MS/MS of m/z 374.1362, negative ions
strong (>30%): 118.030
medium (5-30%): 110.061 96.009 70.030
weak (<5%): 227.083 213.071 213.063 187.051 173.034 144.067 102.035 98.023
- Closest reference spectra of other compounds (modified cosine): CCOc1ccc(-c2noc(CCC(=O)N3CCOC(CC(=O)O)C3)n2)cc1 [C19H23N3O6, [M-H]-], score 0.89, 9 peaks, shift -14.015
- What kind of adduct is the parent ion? [M-H]-
- Exact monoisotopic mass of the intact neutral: 375.1430
- Proposed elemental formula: C18H21N3O6
- Which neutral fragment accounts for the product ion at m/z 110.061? C12H12N2O5
- Degree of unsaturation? 10
- Can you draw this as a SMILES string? COc1ccc(-c2noc(CCC(=O)N3CCOC(CC(=O)O)C3)n2)cc1
- MS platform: Bruker timsTOF Pro 2
- Energy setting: 60 eV
- CCS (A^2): 190.2
